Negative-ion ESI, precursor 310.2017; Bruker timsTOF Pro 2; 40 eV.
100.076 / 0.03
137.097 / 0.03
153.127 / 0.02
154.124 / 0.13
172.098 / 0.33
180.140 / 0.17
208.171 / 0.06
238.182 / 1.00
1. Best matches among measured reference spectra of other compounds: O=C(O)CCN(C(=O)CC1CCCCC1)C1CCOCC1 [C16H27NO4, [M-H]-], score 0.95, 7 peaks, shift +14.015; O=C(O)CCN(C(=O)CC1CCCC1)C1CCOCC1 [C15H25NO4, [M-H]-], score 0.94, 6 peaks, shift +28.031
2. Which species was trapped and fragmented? [M-H]-
3. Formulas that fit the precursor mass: C18H30FNS (+2.2 ppm), C17H29NO4 (-2.2 ppm), C10H29N7O2S (-4.4 ppm), C15H28F3NO2 (+5.7 ppm), C13H25N7O2 (+6.4 ppm); 12 CHNOPSFCl formulas within 10 ppm
4. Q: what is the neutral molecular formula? C17H29NO4
5. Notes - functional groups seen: carboxylic acid, amide
6. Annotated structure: CC1CCCC(CC(=O)N(CCC(=O)O)C2CCOCC2)C1
